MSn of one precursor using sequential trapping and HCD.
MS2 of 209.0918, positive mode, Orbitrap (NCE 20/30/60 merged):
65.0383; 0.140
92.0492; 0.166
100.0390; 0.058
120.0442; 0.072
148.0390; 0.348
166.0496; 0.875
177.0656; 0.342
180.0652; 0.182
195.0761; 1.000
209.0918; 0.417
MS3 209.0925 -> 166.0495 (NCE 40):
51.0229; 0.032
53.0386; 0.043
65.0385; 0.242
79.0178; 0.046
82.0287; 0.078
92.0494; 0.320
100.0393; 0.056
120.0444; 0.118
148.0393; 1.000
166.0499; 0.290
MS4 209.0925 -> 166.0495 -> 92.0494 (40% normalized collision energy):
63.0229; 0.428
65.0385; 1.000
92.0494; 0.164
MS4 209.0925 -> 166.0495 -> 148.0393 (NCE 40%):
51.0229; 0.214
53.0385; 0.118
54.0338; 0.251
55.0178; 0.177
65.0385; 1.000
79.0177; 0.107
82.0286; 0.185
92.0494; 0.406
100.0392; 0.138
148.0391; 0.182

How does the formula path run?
C10H13N2O3+ -(C2H5N)-> C8H8NO3+ -(C2H2O3)-> C6H6N+
C10H13N2O3+ -(C2H5N)-> C8H8NO3+ -(H2O)-> C8H6NO2+
Precursor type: [M+H]+. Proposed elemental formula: C10H12N2O3. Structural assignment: COC(=O)c1c[nH]c2c(c1=O)CNCC2.
